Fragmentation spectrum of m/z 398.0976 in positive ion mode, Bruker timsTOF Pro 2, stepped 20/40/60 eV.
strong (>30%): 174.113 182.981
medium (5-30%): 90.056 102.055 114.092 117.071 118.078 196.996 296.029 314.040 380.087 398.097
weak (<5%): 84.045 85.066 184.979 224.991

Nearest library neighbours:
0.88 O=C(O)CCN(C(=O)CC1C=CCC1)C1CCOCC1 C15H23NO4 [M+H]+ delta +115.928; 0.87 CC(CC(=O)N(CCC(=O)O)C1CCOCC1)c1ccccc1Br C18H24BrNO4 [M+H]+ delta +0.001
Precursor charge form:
[M+H]+
Formula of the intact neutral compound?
C18H24BrNO4
Major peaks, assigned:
196.996 C9H10Br+, 182.981 C8H8Br+, 174.113 C8H16NO3+
Interpret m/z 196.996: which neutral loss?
C9H15NO4
Candidate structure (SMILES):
C1COCCC1N(CCC(=O)O)C(=O)CCc1ccc(Br)c(C)c1
